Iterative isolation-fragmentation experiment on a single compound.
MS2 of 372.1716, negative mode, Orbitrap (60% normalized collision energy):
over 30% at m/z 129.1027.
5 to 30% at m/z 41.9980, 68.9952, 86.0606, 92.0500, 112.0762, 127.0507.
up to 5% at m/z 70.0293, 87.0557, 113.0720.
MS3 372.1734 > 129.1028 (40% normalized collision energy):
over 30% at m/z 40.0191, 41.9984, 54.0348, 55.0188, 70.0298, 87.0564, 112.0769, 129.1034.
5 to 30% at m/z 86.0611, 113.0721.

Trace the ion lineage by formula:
C20H23FN3O3- -(C14H10FNO2)-> C6H13N2O-
Identify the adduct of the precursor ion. [M-H]-
Elemental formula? C20H24FN3O3
Output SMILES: CCCNC(=O)C(C)NC(=O)NCc1cccc(Oc2ccccc2F)c1
